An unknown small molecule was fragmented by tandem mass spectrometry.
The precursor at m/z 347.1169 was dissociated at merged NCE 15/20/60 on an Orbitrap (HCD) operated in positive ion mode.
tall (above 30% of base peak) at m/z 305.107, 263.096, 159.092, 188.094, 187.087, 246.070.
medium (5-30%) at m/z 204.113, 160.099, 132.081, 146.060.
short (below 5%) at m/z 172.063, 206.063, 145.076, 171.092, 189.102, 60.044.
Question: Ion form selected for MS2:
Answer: [M+H]+
Question: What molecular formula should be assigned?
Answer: C16H18N4O3S
Question: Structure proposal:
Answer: CC(=O)NC1=NN(C(C)=O)C2(S1)C(=O)N(C)c1c(C)cc(C)cc12
